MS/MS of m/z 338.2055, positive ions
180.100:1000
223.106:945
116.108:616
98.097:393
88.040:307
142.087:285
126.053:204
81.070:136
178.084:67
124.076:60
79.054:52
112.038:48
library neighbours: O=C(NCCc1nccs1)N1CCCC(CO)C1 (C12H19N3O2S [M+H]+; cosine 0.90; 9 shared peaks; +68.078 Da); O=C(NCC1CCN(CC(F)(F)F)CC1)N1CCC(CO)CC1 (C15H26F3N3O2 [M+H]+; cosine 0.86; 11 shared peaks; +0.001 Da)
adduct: [M+H]+
formula: C15H26F3N3O2
precursor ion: C15H27F3N3O2+
rdbe: 3
smiles: O=C(NCC1CCN(CC(F)(F)F)CC1)N1CCCC(CO)C1
name: 3-(hydroxymethyl)-N-{[1-(2,2,2-trifluoroethyl)piperidin-4-yl]methyl}piperidine-1-carboxamide
instrument: Bruker timsTOF Pro 2
collision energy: 40 eV
ccs: 172.7
